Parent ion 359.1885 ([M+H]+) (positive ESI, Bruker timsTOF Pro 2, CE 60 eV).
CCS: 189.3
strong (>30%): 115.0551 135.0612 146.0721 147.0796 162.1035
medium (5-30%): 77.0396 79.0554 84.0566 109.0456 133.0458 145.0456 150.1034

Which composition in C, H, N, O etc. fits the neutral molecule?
C19H23FN4O2
Proposed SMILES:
Cn1cnnc1C1CC(O)C(CNC(=O)CC=Cc2ccccc2F)C1
